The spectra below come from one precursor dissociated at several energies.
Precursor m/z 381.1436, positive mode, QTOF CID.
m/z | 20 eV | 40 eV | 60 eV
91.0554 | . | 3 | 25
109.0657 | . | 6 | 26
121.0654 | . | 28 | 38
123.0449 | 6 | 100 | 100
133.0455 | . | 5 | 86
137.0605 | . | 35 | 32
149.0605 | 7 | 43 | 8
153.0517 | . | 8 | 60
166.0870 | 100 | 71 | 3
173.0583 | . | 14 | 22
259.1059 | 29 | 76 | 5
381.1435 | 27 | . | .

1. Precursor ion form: [M+H]+
2. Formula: C19H19F3N2O3
3. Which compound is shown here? 8-hydroxy-N-{2-[4-(trifluoromethyl)phenyl]ethyl}-2,3,4,5-tetrahydro-1,4-benzoxazepine-4-carboxamide
4. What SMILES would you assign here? C1c2ccc(O)cc2OCCN1C(=O)NCCc1ccc(C(F)(F)F)cc1
